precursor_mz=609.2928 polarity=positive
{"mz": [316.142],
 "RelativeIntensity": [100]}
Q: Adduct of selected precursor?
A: [2M+Na]+
Q: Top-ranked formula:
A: C18H19N3O
Q: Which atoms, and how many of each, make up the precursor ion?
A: C36H38N6NaO2+
Q: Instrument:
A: Bruker timsTOF Pro 2
Q: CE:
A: 40 eV
Q: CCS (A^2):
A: 240.3
